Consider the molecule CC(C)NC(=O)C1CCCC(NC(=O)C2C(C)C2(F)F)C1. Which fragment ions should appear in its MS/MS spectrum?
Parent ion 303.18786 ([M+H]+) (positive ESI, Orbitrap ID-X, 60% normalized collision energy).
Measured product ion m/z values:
55.05406:7[C4H7+] 71.02894:10[C4H4F+] 81.06960:13[C6H9+] 83.08525:13[C6H11+] 126.09110:100[C7H12NO+] 162.10245:4 177.08976:11[C11H13O2+] 178.09746:12[C11H14O2+] 190.09775:6
